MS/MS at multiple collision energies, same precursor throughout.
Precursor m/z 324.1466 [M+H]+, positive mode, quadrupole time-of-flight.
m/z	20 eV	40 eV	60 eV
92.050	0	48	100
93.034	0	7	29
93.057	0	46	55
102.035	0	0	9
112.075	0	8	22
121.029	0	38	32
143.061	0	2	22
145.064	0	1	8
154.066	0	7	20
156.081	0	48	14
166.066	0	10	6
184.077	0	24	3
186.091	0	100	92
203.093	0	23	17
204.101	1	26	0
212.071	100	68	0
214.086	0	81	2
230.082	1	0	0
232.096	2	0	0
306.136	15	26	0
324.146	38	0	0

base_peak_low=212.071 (C13H10NO2+); base_peak_high=92.050 (C6H6N+)
fragments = 306.136 C17H16N5O+, 214.086 C13H12NO2+, 212.071 C13H10NO2+, 203.093 C10H11N4O+, 186.091 C12H12NO+, 184.077 C12H10NO+, 166.066 C12H8N+, 156.081 C11H10N+
formula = C17H17N5O2
smiles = Cc1nc(NC(=O)c2cccc(OCc3cccnc3)c2)nn1C
name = N-(1,5-dimethyl-1H-1,2,4-triazol-3-yl)-3-[(pyridin-3-yl)methoxy]benzamide
